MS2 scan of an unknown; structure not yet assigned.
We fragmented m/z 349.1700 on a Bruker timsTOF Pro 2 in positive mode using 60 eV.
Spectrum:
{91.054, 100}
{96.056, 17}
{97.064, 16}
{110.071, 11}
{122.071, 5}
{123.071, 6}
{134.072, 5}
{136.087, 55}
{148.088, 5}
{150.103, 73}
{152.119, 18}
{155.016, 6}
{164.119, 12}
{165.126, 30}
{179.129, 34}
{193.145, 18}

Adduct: [M+H]+
Fragments: 193.145 C10H17N4+; 179.129 C9H15N4+; 164.119 C9H14N3+; 152.119 C8H14N3+; 150.103 C8H12N3+; 136.087 C7H10N3+; 96.056 C4H6N3+; 91.054 C7H7+
Formula: C17H24N4O2S
Rdbe: 8
Groups: sulfonamide, benzene ring
Smiles: CC1(C)CCc2nnc(CN(C)S(=O)(=O)c3ccc(C)cc3)n2C1
